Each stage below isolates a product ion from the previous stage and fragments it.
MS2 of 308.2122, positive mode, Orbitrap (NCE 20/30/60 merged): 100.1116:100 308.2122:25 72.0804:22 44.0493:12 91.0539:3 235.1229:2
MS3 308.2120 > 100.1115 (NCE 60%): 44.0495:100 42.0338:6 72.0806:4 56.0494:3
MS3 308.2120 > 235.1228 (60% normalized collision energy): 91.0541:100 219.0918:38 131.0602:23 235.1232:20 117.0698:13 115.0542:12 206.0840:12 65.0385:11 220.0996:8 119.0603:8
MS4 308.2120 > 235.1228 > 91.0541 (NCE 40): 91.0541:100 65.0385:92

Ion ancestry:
C20H26N3+ -(C14H12N2)-> C6H14N+
C20H26N3+ -(C4H11N)-> C16H15N2+ -(C9H8N2)-> C7H7+
Question: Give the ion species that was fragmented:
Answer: [M+H]+
Question: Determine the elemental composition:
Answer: C20H25N3
Question: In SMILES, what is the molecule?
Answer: CCN(CC)CCn1c(Cc2ccccc2)nc2ccccc21
Question: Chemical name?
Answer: RL4C6UA9R2
